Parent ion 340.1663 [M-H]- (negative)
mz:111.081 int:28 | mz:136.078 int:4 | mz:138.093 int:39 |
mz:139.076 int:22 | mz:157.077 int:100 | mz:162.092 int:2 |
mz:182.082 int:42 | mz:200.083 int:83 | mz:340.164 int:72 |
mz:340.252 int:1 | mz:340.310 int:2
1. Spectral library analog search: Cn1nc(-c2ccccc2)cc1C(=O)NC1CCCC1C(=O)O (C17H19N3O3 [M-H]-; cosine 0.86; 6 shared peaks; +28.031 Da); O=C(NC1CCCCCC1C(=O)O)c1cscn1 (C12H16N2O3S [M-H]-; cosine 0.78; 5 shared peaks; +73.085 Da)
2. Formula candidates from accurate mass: C19H23N3O3 (-1.1 ppm), C12H23N9OS (-3.1 ppm), C13H29Cl2N5O (-3.9 ppm), C12H28N3O6P (+5.9 ppm), C14H29FNO5P (-9.3 ppm); 43 CHNOPSFCl formulas within 10 ppm
3. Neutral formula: C19H23N3O3
4. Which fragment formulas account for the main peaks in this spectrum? 200.083 C11H10N3O-; 182.082 C9H12NO3-; 157.077 C10H9N2-; 138.093 C8H12NO-; 111.081 C7H11O-
5. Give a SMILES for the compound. Cn1nc(-c2ccccc2)cc1C(=O)NC1CCCCCC1C(=O)O
6. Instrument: Bruker timsTOF Pro 2
7. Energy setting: 40 eV
8. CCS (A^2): 203.5
